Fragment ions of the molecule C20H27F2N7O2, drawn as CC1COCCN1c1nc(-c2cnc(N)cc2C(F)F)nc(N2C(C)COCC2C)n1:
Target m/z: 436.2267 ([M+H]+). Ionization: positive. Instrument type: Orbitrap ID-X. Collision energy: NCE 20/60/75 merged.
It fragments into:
436.227:100[C20H28F2N7O2+] 192.068:16 69.044:14 170.052:11 238.090:10 190.052:9 83.060:8 195.048:7 172.062:7[C8H6N5+] 127.086:6 72.044:6[C3H6NO+] 225.085:6 56.049:6[C3H6N+] 376.170:6[C17H20F2N7O+] 148.050:4 150.046:4
